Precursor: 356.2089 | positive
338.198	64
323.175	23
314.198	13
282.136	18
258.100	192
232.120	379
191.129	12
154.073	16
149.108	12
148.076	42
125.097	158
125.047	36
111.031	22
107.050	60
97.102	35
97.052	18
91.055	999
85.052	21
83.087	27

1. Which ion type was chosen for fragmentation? [M+H]+
2. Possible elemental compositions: C19H25N5O2 (+2.2 ppm), C17H30N3O3P (-2.4 ppm), C14H23F2N9 (-8.0 ppm); 33 CHNOPSFCl formulas within 10 ppm
3. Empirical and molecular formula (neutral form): C19H25N5O2
4. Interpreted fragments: 338.198 C19H24N5O+, 258.100 C12H12N5O2+, 232.120 C11H14N5O+, 125.097 C8H13O+, 91.055 C7H7+
5. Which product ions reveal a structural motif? 91.055 = benzyl/tropylium
6. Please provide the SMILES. CC1(C)C(C(=O)Nc2ncn(CC(=O)NCc3ccccc3)n2)C1(C)C
7. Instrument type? Bruker timsTOF Pro 2
8. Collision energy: 40 eV
9. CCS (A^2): 203.5
